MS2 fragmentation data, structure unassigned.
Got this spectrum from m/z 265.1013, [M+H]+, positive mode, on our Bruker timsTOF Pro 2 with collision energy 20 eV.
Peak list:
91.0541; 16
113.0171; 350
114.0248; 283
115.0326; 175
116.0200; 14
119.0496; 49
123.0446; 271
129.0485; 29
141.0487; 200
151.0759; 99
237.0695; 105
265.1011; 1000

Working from [M+H]+: M = 265.1013 - 1.0073 = 264.0940 Da.
Formula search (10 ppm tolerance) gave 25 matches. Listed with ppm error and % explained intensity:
C10H17FN2O3S -1.4 ppm, 89%
C13H16N2O2S +2.9 ppm, 99%
C8H17ClN6S +6.2 ppm, 99%
C7H16ClF3N4O -9.3 ppm, 48%
C10H20N2O2S2 -9.8 ppm, 65%
Fragment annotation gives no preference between C13H16N2O2S and C8H17ClN6S; C13H16N2O2S is the formula (+2.9 ppm, RDBE 7).
Formulas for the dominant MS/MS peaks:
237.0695 C11H13N2O2S+, loss of ethylene (C2H4)
151.0759 C9H11O2+, loss of C4H6N2S
141.0487 C6H9N2S+, loss of C7H8O2
123.0446 C7H7O2+, loss of C6H10N2S
119.0496 C8H7O+, loss of C5H10N2OS
115.0326 C4H7N2S+, loss of C9H10O2
114.0248 C4H6N2S+, loss of C9H11O2
113.0171 C4H5N2S+, loss of C9H12O2
This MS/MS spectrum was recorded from COc1ccc(OCCSc2nccn2C)cc1, which has the formula C13H16N2O2S.
